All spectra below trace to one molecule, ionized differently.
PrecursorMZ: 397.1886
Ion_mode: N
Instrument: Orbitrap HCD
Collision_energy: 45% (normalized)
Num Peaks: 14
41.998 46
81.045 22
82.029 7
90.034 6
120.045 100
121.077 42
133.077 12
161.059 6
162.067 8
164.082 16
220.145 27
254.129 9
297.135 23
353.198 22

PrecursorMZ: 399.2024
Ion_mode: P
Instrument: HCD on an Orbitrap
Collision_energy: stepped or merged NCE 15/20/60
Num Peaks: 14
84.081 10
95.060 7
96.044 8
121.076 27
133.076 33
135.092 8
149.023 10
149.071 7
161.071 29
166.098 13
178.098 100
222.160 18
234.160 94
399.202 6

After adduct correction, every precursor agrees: 398.1959 from 397.1886 as [M-H]-; 398.1951 from 399.2024 as [M+H]+.
formula: C21H26N4O4
fragments: from the [M-H]- precursor, 297.135 C16H17N4O2-, 220.145 C12H18N3O-, 121.077 C7H9N2-, 120.045 C7H6NO-, 41.998 CNO-
smiles: Cn1cc(C2C(CNC(=O)c3cccc(C(=O)O)c3)CC(=O)N2C(C)(C)C)cn1
name: rac-3-({[(2R,3S)-1-tert-butyl-2-(1-methyl-1H-pyrazol-4-yl)-5-oxopyrrolidin-3-yl]methyl}carbamoyl)benzoic acid
